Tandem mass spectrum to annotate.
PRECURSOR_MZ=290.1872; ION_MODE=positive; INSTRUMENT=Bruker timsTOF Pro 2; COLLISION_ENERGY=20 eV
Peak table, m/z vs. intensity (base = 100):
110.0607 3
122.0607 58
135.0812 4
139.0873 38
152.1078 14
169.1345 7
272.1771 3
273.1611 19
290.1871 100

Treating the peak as [M+H]+ leaves a neutral of 290.1872 - 1.0073 = 289.1799 Da.
Against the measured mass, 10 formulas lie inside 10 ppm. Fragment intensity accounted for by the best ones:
C13H24FN3O3 -0.9 ppm, 43%
C14H28NO3P -2.6 ppm, 12%
C16H23N3O2 +3.1 ppm, 100%
C9H20FN9O +8.4 ppm, 85%
C13H27N3O2S -8.6 ppm, 43%
Given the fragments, C16H23N3O2 is the most plausible formula (+3.1 ppm; RDBE 7).
Can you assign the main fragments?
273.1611 C16H21N2O2+, loss of ammonia (H3N)
169.1345 C9H17N2O+, loss of C7H7NO
152.1078 C9H14NO+, loss of C7H10N2O
139.0873 C7H11N2O+, loss of C9H13NO
122.0607 C7H8NO+, loss of C9H16N2O
Compound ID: 6-amino-N-[(5-methyl-2-oxo-1,2-dihydropyridin-3-yl)methyl]spiro[2.5]octane-1-carboxamide; molecular formula C16H23N3O2; SMILES O=c1[nH]cc(C)cc1CNC(=O)C1CC12CCC(N)CC2
